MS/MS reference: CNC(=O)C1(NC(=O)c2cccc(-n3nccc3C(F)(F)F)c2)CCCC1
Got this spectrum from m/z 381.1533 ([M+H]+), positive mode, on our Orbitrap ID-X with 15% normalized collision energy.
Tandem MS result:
322.1165 (100); 350.1111 (61); 239.0442 (7)
